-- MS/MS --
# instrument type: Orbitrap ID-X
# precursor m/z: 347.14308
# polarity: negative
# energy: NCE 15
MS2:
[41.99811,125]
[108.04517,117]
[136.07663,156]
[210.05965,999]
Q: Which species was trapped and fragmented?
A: [M-H]-
Q: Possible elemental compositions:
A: C18H24N2O3S (-1.2 ppm), C11H27ClFN4O3P (+2.9 ppm), C14H27ClF2O5 (-3.3 ppm), C15H25FN2O4S (-4.5 ppm); 35 CHNOPSFCl formulas within 5 ppm
Q: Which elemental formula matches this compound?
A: C18H24N2O3S
Q: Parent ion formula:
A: C18H23N2O3S-
Q: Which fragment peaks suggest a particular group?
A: 41.99811 = cyanate
Q: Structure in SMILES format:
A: c1csc(C(CCO)CCNC(=O)Nc2ccccc2OCC)c1
